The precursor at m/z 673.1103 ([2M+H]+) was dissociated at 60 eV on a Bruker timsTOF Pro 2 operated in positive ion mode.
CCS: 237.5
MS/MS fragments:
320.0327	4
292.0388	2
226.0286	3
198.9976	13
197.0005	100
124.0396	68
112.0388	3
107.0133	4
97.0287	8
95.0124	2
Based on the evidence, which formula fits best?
C15H13ClN2O5
Translate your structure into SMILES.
C(N)(=O)c1coc(CNC(=O)c2cc(Cl)c3c(c2)OCCO3)c1
State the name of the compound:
N-[(4-carbamoylfuran-2-yl)methyl]-8-chloro-2,3-dihydro-1,4-benzodioxine-6-carboxamide
